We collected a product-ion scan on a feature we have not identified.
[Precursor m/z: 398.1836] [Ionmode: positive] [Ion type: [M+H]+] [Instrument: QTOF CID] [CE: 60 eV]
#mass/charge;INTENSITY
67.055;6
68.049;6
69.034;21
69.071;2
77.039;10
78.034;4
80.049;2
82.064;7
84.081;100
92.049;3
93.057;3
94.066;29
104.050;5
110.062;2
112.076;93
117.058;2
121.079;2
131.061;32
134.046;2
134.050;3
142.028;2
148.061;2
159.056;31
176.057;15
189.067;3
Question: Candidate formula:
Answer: C20H23N5O4
Question: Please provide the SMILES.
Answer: COC(=O)c1cn(-c2ccc(NC(=O)C3CCN(C(=O)C4CC4)CC3)cc2)nn1
